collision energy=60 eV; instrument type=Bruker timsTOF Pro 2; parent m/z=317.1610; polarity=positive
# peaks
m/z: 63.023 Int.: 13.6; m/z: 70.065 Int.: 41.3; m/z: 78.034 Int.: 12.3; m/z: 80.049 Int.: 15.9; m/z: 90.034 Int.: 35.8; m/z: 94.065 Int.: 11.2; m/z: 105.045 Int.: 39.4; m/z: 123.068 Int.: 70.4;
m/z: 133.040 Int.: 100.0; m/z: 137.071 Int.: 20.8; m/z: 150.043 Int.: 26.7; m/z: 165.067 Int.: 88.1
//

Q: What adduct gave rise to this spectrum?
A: [M+H]+
Q: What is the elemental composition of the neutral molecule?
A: C16H20N4O3
Q: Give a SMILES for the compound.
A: c1(OC)cc(CNC(=O)N2CCCC2c2cc(C)no2)ccn1
